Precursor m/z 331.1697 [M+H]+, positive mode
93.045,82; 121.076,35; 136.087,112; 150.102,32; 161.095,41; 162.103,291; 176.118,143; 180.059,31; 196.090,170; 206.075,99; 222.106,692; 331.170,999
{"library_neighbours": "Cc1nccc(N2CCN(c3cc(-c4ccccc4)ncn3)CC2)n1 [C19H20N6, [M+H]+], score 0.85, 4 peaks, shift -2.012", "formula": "C16H22N6S", "fragments": "222.106 C11H16N3S+; 196.090 C9H14N3S+; 176.118 C10H14N3+; 162.103 C9H12N3+; 136.087 C7H10N3+", "groups": "thioether, piperazine, pyrimidine", "smiles": "c1(N2CCN(c3cc(CC)nc(SC)n3)CC2)ccnc(C)n1", "name": "4-ethyl-6-[4-(2-methylpyrimidin-4-yl)piperazin-1-yl]-2-(methylsulfanyl)pyrimidine", "instrument": "Orbitrap ID-X, MSn scans merged into one pseudo-MS2", "collision_energy": "NCE 15/20/40/45/60 merged"}
